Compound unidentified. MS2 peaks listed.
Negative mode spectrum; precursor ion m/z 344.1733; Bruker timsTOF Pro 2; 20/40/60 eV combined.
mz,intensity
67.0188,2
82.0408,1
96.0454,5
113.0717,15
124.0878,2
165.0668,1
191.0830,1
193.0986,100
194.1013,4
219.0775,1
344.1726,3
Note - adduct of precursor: [M-H]-. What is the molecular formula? C17H23N5O3. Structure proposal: C(NC(=O)C1CCCN1C(=O)Nc1ccnn1CCC)c1ccco1.
